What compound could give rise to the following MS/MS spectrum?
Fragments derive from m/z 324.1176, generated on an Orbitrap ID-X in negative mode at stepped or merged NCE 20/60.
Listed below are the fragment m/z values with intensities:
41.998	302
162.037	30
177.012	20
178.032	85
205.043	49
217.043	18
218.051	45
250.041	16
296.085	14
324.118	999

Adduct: [M-H]-
Fragments: 218.051 C11H10N2OS-, 205.043 C10H9N2OS-, 41.998 CNO-
Formula: C18H19N3OS
Name: 2-(4-toluidinomethyl)-5,6,7,8-tetrahydro[1]benzothieno[2,3-d]pyrimidin-4-ol
Smiles: Cc1ccc(NCc2nc3sc4c(c3c(=O)[nH]2)CCCC4)cc1
